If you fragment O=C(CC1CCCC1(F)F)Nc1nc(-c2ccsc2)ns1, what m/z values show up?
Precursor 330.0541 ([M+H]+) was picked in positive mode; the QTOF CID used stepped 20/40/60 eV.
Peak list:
(75.002, 8) / (79.055, 5) / (85.045, 11) / (99.061, 5) / (110.006, 10) / (141.978, 53) / (184.000, 100) / (330.055, 71)
Ion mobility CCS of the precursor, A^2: 171.5
